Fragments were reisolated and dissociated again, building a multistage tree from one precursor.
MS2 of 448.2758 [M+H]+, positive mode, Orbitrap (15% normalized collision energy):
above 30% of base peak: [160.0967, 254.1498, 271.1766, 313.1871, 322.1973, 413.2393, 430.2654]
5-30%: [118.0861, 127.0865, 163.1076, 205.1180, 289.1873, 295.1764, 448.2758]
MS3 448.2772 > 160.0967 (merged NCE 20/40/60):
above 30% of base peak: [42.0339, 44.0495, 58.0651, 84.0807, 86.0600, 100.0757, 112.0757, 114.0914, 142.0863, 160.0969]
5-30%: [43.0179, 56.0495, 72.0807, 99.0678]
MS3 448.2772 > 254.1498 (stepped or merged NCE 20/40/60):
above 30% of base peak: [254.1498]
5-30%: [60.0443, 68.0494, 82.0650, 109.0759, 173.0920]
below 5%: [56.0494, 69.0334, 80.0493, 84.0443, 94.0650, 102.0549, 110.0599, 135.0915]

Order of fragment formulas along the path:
C19H38N5O7+ -(C12H24N4O4)-> C7H14NO3+
C19H38N5O7+ -(C7H18N2O4)-> C12H20N3O3+
1. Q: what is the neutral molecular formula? C19H37N5O7
2. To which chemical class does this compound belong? Organooxygen compounds / Carbohydrates and carbohydrate conjugates
3. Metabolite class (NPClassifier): Carbohydrates > Polyols
4. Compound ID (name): sisomicin
5. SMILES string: CNC1C(O)C(OC2C(N)CC(N)C(OC3OC(CN)=CCC3N)C2O)OCC1(C)O
6. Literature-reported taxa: Micromonospora inyonensis
